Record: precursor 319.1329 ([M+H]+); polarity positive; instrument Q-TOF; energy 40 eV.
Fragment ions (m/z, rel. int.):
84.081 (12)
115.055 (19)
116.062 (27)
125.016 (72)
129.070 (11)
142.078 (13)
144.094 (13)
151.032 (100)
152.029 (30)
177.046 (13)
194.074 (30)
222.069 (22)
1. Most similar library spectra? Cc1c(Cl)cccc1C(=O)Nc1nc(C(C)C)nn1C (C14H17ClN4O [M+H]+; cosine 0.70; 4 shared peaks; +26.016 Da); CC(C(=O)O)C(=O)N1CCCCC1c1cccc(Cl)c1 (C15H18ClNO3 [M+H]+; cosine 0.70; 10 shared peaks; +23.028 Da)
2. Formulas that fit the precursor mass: C13H20ClFN4O2 (-0.8 ppm), C16H19ClN4O (+2.8 ppm), C11H16F6N4 (-7.2 ppm), C12H23N4O2PS (-7.3 ppm); 55 CHNOPSFCl formulas within 10 ppm
3. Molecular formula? C16H19ClN4O
4. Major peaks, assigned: 194.074 C11H13ClN+; 151.032 C9H8Cl+; 125.016 C7H6Cl+
5. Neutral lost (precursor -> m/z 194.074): C5H7N3O
6. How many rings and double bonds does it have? 9
7. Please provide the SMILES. CCn1nncc1C(=O)N1CCCCC1c1cccc(Cl)c1
